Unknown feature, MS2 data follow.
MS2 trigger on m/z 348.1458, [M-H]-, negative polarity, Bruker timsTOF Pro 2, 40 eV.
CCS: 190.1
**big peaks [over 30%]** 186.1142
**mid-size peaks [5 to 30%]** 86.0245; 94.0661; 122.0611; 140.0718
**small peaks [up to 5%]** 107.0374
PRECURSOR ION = C18H22NO6-
FORMULA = C18H23NO6
RDBE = 8
SMILES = CCOC1CC(NC(=O)Cc2ccc3c(c2)OCO3)(C(=O)O)C1(C)C
NAME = 1-[2-(1,3-dioxaindan-5-yl)acetamido]-3-ethoxy-2,2-dimethylcyclobutane-1-carboxylic acid
